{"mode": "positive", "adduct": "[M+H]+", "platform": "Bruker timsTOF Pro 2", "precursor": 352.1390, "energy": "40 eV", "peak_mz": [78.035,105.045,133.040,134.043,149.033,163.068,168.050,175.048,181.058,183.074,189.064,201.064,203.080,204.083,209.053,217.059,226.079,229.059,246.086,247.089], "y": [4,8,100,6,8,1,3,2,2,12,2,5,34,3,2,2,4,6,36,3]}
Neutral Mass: 351.1307
Precursor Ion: C16H17F3N5O+
Fragments: 246.086 C10H11F3N3O+, 203.080 C9H10F3N2+, 149.033 C5H4F3N2+, 133.040 C7H5N2O+, 105.045 C6H5N2+
Formula: C16H16F3N5O
Groups: amide, nitrile, piperidine, imidazole, trifluoromethyl
Smiles: c1(C(F)(F)F)cnc(C2CCCN(C(=O)c3cc(C#N)cn3C)C2)[nH]1
